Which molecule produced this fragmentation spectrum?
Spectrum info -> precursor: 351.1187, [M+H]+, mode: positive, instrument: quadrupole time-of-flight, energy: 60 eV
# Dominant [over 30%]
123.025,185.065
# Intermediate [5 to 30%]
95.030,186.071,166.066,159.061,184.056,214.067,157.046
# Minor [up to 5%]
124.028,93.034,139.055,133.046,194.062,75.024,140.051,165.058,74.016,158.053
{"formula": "C17H19FN2O3S", "smiles": "CC(C)N(C)S(=O)(=O)c1ccc(NC(=O)c2ccccc2F)cc1"}
